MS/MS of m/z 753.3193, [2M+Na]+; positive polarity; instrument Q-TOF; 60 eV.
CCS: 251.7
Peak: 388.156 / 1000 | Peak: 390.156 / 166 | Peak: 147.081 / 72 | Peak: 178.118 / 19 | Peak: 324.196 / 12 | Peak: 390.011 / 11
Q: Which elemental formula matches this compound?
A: C19H27NO4S
Q: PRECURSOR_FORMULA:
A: C38H54N2NaO8S2+
Q: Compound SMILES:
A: CC1(C)CN(S(=O)(=O)CCc2ccc3c(c2)CCO3)C1C1CCCO1
